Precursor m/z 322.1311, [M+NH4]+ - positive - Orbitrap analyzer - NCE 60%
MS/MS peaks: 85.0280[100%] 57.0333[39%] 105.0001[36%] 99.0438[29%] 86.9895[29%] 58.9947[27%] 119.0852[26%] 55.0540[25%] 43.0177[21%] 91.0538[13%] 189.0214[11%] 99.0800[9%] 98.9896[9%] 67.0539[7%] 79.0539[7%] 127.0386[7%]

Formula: C13H20O6S
Smiles: CC1CCC(=O)CC(SCC(O)C(=O)O)CCC(=O)O1
Name: 2-hydroxy-3-(10-methyl-2,7-dioxooxecan-5-yl)sulfanylpropanoic acid
